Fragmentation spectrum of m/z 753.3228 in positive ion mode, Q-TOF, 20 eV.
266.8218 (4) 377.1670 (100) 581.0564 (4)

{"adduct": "[2M+H]+", "formula": "C18H24N4O3S"}
